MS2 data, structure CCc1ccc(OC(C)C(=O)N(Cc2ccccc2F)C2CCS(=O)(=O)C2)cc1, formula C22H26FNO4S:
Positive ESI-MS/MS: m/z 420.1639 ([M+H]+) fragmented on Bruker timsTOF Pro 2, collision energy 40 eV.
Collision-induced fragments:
abundant (> 30 %) | 109.0455 149.0967
less abundant (5–30 %) | 93.0708 105.0708 121.0657 123.0613 135.0814
